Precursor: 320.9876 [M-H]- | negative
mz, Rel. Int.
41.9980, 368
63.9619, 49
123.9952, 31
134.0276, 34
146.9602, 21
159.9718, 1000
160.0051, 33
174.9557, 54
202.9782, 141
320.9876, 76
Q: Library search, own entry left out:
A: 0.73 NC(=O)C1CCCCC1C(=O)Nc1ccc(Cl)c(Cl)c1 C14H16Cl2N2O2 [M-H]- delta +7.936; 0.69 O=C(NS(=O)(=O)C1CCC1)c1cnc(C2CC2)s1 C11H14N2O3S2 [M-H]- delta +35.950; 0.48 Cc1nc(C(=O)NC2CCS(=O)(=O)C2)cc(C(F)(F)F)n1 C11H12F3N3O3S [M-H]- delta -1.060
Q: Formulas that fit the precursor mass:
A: C11H12Cl2N2O3S (+1.0 ppm), C12H9F3O3S2 (+1.1 ppm), C16H4FN2O3P (+1.6 ppm), C13H5F2N2O4P (-1.9 ppm); 51 CHNOPSFCl formulas within 5 ppm
Q: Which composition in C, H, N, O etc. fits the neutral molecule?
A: C11H12Cl2N2O3S
Q: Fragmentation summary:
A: 202.9782 C7H5Cl2N2O-, 159.9718 C6H4Cl2N-, 41.9980 CNO-
Q: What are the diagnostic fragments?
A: 41.9980 = cyanate
Q: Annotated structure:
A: O=C(Nc1ccc(Cl)c(Cl)c1)NC1CCS(=O)(=O)C1
Q: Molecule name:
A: 1-(3,4-dichlorophenyl)-3-(1,1-dioxidotetrahydrothiophen-3-yl)urea
Q: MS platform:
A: Orbitrap ID-X
Q: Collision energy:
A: stepped or merged NCE 15/20/30/60
